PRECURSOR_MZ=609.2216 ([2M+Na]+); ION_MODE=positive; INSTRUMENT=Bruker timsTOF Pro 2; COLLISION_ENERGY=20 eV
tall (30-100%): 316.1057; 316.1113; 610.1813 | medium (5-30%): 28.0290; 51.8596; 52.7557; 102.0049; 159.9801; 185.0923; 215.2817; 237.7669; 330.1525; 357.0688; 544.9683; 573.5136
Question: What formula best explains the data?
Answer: C14H16FN3O3
Question: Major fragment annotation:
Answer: 28.0290 C2H4+
Question: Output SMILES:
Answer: NC(=O)C12CCOCC1CN(C(=O)c1ccc(F)cn1)C2
